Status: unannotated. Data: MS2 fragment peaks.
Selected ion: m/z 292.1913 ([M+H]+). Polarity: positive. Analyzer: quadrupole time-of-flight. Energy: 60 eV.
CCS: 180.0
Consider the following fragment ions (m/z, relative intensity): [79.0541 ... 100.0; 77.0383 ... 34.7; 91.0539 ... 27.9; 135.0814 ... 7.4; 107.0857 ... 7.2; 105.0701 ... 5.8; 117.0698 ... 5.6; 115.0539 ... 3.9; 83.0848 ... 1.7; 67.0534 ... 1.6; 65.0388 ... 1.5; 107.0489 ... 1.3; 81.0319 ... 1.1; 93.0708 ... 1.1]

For [M+H]+ the neutral molecule weighs 292.1913 - 1.0073 = 291.1840.
Note: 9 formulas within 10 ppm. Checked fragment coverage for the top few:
C10H25N7OS -0.4 ppm, 57%
C17H25NO3 +2.0 ppm, 99%
C11H26N5O2P +5.5 ppm, 57%
C15H22FN5 -6.5 ppm, 96%
C10H22FN7O2 +7.3 ppm, 60%
Discriminating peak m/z 135.0814: C17H25NO3 explains as C9H11O+; C15H22FN5 has no candidate.
The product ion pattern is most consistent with C17H25NO3 (mass error +2.0 ppm, RDBE 6).
Subformula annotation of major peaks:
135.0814 C9H11O+, loss of C8H15NO2
107.0857 C8H11+, loss of C9H15NO3
91.0539 C7H7+, loss of C10H19NO3
79.0541 C6H7+, loss of C11H19NO3
77.0383 C6H5+, loss of C11H21NO3
Fragmentation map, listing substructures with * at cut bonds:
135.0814 *C(=O)C1C2C3CCC(C3)C12
107.0857 *C1C2C3CCC(C3)C12
91.0539 *C1C2CCC(C2)C1*
Answer: C17H25NO3, O=C(CNC(=O)C1C2C3CCC(C3)C12)OC1CCCCC1
